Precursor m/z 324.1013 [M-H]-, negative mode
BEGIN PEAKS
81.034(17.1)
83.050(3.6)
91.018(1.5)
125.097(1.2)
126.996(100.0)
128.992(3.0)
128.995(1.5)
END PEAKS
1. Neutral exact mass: 325.1081
2. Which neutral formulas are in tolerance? C16H20ClNO4 (+1.5 ppm), C14H16FN3O5 (+3.6 ppm), C11H21Cl2N5O2 (+4.1 ppm), C10H20F4NO4P (+6.1 ppm); 56 CHNOPSFCl formulas within 10 ppm
3. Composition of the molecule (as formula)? C16H20ClNO4
4. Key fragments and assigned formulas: 126.996 C6H4ClO-; 83.050 C5H7O-; 81.034 C5H5O-
5. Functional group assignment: carboxylic acid; amide; benzene ring; pyrrolidine; aryl chloride
6. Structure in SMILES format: O=C(O)CCCCC(=O)N1CCC(Oc2cccc(Cl)c2)C1
7. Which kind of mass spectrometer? Bruker timsTOF Pro 2
8. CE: 60 eV
9. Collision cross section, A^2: 175.7
